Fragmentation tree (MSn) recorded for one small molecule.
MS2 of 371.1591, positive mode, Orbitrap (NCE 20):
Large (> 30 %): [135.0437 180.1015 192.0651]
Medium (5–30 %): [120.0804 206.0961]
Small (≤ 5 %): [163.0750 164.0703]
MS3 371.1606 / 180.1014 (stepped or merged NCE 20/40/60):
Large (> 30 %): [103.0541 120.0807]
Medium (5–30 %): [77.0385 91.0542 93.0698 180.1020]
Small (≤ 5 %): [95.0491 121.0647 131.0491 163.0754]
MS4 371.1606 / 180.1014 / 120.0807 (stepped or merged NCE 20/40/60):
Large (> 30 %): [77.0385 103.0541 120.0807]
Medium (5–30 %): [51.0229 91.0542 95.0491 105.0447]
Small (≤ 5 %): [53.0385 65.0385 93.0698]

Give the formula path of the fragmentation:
C20H23N2O5+, minus C10H9NO3 gives C10H14NO2+, minus C2H4O2 gives C8H10N+
- Which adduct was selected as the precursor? [M+H]+
- What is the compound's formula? C20H22N2O5
- Give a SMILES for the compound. COC(=O)C(Cc1ccccc1)NC(=O)CNC(=O)c1ccc(OC)cc1
